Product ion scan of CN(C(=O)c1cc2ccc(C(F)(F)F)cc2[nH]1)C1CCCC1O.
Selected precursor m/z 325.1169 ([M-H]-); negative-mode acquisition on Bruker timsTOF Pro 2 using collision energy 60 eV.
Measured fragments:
abundant (30-100%): 144.026 / 183.030 / 184.038
less abundant (5-30%): 156.019 / 164.032 / 182.022 / 190.066 / 197.047
